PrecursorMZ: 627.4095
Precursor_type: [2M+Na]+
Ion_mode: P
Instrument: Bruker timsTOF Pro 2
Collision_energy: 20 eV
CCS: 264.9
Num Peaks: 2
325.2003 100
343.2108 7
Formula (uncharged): C17H26N4O. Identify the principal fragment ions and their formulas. 325.2003 C17H26N4NaO+.
